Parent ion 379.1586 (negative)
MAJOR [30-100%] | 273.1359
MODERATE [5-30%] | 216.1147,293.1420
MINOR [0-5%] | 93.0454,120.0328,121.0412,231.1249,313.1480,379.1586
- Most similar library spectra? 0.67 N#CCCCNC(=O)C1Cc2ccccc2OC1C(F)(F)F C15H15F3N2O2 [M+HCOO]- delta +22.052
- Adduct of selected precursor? [M+HCOO]-
- Neutral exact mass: 334.1617
- MolecularFormula: C14H21F3N4O2
- Assigned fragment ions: 293.1420 C14H18FN4O2-, 273.1359 C14H17N4O2-, 231.1249 C12H15N4O-, 216.1147 C12H14N3O-
- Equivalents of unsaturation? 5
- Identify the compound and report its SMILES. CNC(=O)CC1(O)CCCN(Cc2nccn2CC(F)(F)F)C1
- Instrument: Bruker timsTOF Pro 2
- Which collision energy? stepped 20/40/60 eV
- CCS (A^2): 176.2
